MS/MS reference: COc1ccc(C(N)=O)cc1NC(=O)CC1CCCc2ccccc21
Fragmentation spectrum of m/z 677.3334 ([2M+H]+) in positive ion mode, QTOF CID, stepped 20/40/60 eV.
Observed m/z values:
+++, >30%: 167.082 [C8H11N2O2+] 339.171 [C20H23N2O3+]
++, 5-30%: 124.076 [C7H10NO+] 131.086 [C10H11+] 322.144 [C20H20NO3+]
+, <5%: 150.055 [C8H8NO2+]
